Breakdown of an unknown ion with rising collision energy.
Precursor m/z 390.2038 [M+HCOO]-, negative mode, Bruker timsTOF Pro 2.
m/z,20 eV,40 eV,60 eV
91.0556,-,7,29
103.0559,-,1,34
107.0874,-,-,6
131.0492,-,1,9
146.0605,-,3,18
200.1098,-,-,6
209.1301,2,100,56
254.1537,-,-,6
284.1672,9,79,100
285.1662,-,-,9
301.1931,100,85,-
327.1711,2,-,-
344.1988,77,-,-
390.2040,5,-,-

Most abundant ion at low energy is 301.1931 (C18H25N2O2-); at high energy it is 284.1672 (C18H22NO2-).
FRAGMENTS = 344.1988 C19H26N3O3-; 301.1931 C18H25N2O2-; 284.1672 C18H22NO2-; 209.1301 C11H17N2O2-; 146.0605 C9H8NO-; 103.0559 C8H7-; 91.0556 C7H7-
FORMULA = C19H27N3O3
SMILES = NC(=O)NC(Cc1ccccc1)C(=O)NC1CCOC2(CCCC2)C1
NAME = 2-(carbamoylamino)-N-{6-oxaspiro[4.5]decan-9-yl}-3-phenylpropanamide
